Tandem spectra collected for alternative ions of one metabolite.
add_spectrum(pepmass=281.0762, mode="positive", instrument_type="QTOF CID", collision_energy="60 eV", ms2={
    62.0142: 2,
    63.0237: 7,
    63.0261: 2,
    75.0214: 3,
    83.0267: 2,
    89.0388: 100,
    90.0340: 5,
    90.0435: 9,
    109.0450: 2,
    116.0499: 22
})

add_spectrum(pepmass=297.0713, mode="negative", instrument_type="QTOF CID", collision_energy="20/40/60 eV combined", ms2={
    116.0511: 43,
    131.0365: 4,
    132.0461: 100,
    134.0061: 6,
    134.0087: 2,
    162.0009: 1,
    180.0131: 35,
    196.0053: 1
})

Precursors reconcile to 298.0795 from 281.0762 as [M+H-H2O]+; 298.0786 from 297.0713 as [M-H]-.
Which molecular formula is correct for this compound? C13H15FN2O3S
Assign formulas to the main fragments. from the [M-H]- precursor, 180.0131 C5H7FNO3S-; 134.0061 C7H4NS-; 116.0511 C8H6N-
Give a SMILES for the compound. Cc1ccc(C#N)cc1S(=O)(=O)N1CC(F)CC1CO
